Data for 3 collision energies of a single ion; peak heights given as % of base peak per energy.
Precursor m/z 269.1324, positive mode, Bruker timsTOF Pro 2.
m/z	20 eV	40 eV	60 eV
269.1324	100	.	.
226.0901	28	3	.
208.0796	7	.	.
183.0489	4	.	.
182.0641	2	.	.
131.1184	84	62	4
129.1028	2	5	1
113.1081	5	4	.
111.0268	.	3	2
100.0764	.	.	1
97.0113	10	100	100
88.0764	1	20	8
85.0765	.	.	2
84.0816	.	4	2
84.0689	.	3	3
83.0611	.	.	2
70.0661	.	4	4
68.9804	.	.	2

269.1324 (C13H21N2O2S+) rules the low-energy spectrum, and 97.0113 (C5H5S+) rules the high-energy one.
{"adduct": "[M+H]+", "formula": "C13H20N2O2S", "smiles": "O=C(CCc1cccs1)N1CCN(CCO)CC1"}
